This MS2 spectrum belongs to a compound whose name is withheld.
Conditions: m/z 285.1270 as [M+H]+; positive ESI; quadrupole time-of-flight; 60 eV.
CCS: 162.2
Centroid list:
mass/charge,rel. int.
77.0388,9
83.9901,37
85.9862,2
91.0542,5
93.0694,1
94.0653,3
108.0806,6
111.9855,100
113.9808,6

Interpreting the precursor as [M+H]+ gives M = 285.1270 - 1.0073, i.e. 284.1197 Da.
Searched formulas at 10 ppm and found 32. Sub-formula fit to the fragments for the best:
C13H20N2O3S +0.9 ppm, 96%
C9H19F2N4O2P -5.8 ppm, 91%
C11H17FN6S -7.8 ppm, 99%
Fragment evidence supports C13H20N2O3S and C11H17FN6S equally; accepted formula C13H20N2O3S at +0.9 ppm with RDBE 5.
Assign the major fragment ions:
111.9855 C4H2NOS+, loss of C9H19NO2
108.0806 C7H10N+, loss of C6H11NO3S
94.0653 C6H8N+, loss of C7H13NO3S
91.0542 C7H7+, loss of C6H14N2O3S
83.9901 C3H2NS+, loss of C10H19NO3
77.0388 C6H5+, loss of C7H16N2O3S
Likely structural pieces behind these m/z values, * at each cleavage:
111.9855 *C(=O)c1cscn1
83.9901 *c1cscn1
Compound: N-[(3-ethoxy-1-hydroxy-2,2-dimethylcyclobutyl)methyl]-1,3-thiazole-4-carboxamide. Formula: C13H20N2O3S. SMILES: CCOC1CC(O)(CNC(=O)c2cscn2)C1(C)C.
